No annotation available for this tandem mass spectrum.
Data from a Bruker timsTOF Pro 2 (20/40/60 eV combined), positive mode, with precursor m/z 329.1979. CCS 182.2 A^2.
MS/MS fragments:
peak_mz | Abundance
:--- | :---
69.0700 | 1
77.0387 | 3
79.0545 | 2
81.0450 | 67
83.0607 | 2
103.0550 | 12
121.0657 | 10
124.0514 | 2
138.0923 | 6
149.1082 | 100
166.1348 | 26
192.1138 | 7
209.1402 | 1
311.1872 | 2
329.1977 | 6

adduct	[M+H]+
neutral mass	328.1899
precursor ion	C18H25N4O2+
formula	C18H24N4O2
groups	alcohol, urea, benzene ring, pyrazole
smiles	O=C(NCc1ccn(C2CCCC2)n1)NC(CO)c1ccccc1
